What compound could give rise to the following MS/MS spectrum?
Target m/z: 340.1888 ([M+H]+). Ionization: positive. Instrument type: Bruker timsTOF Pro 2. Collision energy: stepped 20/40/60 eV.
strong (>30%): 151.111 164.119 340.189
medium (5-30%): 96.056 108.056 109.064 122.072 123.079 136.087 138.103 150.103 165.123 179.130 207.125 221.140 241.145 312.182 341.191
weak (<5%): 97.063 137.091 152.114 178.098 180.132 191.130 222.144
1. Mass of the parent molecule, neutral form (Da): 339.1808
2. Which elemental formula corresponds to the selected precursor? C17H22N7O+
3. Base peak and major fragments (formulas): 221.140 C11H17N4O+, 179.130 C9H15N4+, 164.119 C9H14N3+, 150.103 C8H12N3+, 138.103 C7H12N3+, 136.087 C7H10N3+, 122.072 C6H8N3+, 96.056 C4H6N3+
4. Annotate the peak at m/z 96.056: C4H6N3+
5. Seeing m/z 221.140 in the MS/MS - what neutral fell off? C6H5N3
6. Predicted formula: C17H21N7O
7. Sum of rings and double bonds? 11
8. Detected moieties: amide; benzene ring
9. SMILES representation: c1(C(C)NC(=O)Cn2nnc3ccccc32)nnc2n1CCCCC2
